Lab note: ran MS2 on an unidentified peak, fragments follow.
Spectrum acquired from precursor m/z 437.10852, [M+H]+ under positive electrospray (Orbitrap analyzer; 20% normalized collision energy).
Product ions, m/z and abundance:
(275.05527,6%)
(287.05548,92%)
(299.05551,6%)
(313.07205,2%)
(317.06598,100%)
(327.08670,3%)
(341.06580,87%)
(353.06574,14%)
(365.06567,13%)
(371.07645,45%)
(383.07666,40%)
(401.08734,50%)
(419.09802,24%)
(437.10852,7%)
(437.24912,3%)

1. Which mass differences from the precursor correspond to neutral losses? H4O2 (two waters) to 401.08734
2. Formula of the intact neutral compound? C20H20O11
3. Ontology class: 1-benzopyrans
4. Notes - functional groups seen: phenol; alcohol; methoxy; benzene ring
5. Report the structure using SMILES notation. COc1c(O)ccc2c(=O)c3c(O)c(C4OC(CO)C(O)C(O)C4O)c(O)cc3oc12
6. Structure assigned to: Irisxanthone
